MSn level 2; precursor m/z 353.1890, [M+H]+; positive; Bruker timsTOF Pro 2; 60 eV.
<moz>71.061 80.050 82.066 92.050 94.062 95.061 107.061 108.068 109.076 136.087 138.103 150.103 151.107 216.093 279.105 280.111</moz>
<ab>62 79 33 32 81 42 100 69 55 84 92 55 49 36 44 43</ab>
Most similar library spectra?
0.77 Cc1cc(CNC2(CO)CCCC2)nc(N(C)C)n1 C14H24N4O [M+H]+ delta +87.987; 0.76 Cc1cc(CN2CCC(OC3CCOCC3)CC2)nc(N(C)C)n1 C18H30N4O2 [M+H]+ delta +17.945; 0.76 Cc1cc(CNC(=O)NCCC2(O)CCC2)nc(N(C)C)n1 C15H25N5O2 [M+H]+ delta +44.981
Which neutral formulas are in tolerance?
C13H29ClN6OS (+1.5 ppm), C19H21FN6 (+1.6 ppm), C16H33O4PS (-5.7 ppm), C14H30ClN4O2P (+6.3 ppm); 47 CHNOPSFCl formulas within 10 ppm
What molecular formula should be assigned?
C19H21FN6
Fragment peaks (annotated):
150.103 C8H12N3+, 138.103 C7H12N3+, 136.087 C7H10N3+, 109.076 C6H9N2+, 107.061 C6H7N2+
Which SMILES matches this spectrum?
Cc1cc(CNc2ncc(C)c(-c3ccccc3F)n2)nc(N(C)C)n1
